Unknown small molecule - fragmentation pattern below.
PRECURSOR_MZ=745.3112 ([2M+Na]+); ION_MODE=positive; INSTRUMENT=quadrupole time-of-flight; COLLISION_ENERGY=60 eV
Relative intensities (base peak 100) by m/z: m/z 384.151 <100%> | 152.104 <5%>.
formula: C16H22F3N3O3
smiles: C(=O)(NCc1ccnc(OCC(F)(F)F)c1)NC1CCCCC1CO
